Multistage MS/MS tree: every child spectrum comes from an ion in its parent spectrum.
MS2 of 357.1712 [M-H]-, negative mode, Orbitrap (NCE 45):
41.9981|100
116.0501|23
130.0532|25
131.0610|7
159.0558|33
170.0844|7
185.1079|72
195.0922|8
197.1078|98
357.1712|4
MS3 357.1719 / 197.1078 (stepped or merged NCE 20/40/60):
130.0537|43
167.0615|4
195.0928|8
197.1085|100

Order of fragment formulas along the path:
C22H21N4O-, minus C9H8N2O gives C13H13N2-
Write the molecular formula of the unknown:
C22H22N4O
Canonical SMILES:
Cc1cc(C#N)ccc1C(=O)N1CCC(Cc2nc3ccccc3[nH]2)CC1
